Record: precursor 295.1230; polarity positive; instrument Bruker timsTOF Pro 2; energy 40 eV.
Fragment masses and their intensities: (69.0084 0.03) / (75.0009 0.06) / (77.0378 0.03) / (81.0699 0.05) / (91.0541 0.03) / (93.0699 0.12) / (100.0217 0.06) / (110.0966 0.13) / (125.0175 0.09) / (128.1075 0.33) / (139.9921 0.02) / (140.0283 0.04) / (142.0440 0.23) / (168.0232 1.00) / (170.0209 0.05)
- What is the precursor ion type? [M+H]+
- Neutral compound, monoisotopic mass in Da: 294.1150
- What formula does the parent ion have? C13H19N4O2S+
- Peak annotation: 168.0232 C6H6N3OS+; 142.0440 C5H8N3S+; 128.1075 C7H14NO+
- m/z 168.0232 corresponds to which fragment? C6H6N3OS+
- m/z 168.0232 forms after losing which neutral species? C7H13NO
- Molecular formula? C13H18N4O2S
- Calculate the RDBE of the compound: 7
- Functional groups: alcohol; urea
- Please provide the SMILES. O=C(Nc1nnc(C2CC2)s1)NC1CC2CC(O)C1C2
